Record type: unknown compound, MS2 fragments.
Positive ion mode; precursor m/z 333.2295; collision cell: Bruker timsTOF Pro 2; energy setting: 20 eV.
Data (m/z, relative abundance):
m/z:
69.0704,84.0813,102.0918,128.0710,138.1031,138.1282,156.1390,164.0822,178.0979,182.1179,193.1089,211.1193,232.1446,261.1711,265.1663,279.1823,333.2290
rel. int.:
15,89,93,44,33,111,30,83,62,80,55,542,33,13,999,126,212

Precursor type [M+H]+; M(neutral) = 333.2295 - 1.0073 = 332.2222 Da.
Formula: C18H28N4O2, +3.0 ppm, RDBE 7 (one of 14 candidates at 10 ppm).
Main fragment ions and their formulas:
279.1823 C14H23N4O2+, loss of C4H6
265.1663 C13H21N4O2+, loss of C5H8
211.1193 C9H15N4O2+, loss of C9H14
182.1179 C10H16NO2+, loss of C8H13N3
178.0979 C9H12N3O+, loss of C9H17NO
164.0822 C8H10N3O+, loss of C10H19NO
138.1282 C9H16N+, loss of C9H13N3O2
102.0918 C5H12NO+, loss of C13H17N3O
84.0813 C5H10N+, loss of C13H19N3O2; tetrahydropyridinium (piperidine type)
Each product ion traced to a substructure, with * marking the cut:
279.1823 *OC1CCCN(C(=O)Nc2cnn(C(C)C3CC3)c2)C1
265.1663 *n1cc(NC(=O)N2CCCC(OCC3CC3)C2)cn1
211.1193 *OC1CCCN(C(=O)Nc2cnn(*)c2)C1
182.1179 *C(=O)N1CCCC(OCC2CC2)C1
In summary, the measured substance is CC(C1CC1)n1cc(NC(=O)N2CCCC(OCC3CC3)C2)cn1, of composition C18H28N4O2.
